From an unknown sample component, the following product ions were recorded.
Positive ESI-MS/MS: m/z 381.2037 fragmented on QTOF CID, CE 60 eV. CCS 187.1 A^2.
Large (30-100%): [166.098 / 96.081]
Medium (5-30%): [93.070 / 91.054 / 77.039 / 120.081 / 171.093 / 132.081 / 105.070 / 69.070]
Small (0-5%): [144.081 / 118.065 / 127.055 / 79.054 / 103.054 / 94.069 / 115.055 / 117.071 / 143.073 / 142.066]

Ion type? [M+H]+
Which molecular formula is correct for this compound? C20H24N6O2
Deduced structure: O=C(Cn1nc2n(c1=O)CCCCC2)NCc1ccccc1Cn1cccn1
